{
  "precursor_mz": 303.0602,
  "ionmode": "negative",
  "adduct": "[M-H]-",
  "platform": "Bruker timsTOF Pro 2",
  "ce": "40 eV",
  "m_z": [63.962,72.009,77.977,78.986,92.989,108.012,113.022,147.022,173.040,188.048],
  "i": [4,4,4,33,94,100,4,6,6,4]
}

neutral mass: 304.0693
precursor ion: C12H13F2N2O3S-
fragments: 113.022 C6H3F2-; 108.012 C2H6NO2S-; 92.989 CH3NO2S-; 78.986 CH3O2S-; 63.962 O2S-
formula: C12H14F2N2O3S
rdbe: 6
groups: amide, sulfonamide, benzene ring, aryl fluoride
smiles: CNS(=O)(=O)CC(=O)NC1CC1c1cccc(F)c1F
